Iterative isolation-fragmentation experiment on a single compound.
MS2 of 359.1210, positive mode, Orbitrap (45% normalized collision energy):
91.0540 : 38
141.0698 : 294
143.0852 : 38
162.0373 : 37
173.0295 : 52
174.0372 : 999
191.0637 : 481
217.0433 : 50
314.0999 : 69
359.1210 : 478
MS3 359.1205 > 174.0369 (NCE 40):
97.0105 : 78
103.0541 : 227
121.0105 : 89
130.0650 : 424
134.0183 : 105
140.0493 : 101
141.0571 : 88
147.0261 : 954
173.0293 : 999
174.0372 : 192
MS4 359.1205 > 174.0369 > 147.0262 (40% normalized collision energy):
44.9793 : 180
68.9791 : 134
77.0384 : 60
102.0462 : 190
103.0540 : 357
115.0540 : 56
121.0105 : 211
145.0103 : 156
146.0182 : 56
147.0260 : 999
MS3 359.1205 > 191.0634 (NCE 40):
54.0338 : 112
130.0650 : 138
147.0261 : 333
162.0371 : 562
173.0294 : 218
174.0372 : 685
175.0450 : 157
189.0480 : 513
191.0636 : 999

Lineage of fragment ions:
C22H19N2OS+ -(C12H11NO)-> C10H8NS+ -(CHN)-> C9H7S+
C22H19N2OS+ -(C12H8O)-> C10H11N2S+
Q: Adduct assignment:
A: [M+H]+
Q: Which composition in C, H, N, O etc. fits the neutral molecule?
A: C22H18N2OS
Q: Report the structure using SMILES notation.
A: c1ccc(CC(=O)NCc2cncc(-c3ccsc3)c2)c2ccccc12
